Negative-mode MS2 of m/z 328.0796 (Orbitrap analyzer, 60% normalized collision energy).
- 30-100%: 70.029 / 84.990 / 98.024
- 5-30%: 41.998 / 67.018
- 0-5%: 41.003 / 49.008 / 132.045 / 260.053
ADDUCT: [M-H]-
FORMULA: C15H14F3NO4
SMILES: CC(O)(CNC(=O)c1ccc(OC(F)(F)F)cc1)c1ccco1
